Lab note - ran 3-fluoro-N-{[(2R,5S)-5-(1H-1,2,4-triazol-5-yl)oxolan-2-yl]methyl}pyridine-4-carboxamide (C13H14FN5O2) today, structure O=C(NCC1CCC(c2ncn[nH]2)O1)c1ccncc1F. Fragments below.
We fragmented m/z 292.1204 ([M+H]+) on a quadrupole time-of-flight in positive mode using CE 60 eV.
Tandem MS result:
strong (>30%): 96.0256 [C5H3FN+] 124.0202 [C6H3FNO+]
medium (5-30%): 76.0195 80.0506 92.0506 98.0384 [C5H5FN+] 108.0569 134.0722
